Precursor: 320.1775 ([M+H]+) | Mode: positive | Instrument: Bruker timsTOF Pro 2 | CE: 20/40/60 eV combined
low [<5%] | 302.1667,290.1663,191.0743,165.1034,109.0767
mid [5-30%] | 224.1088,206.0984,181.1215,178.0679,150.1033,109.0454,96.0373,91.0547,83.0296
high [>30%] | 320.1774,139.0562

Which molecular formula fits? C17H22FN3O2. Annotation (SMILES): COc1cc(F)cc(CNC2CCOC2c2cn(C)nc2C)c1. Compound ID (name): (2R,3S)-2-(1,3-dimethyl-1H-pyrazol-4-yl)-N-[(3-fluoro-5-methoxyphenyl)methyl]oxolan-3-amine.
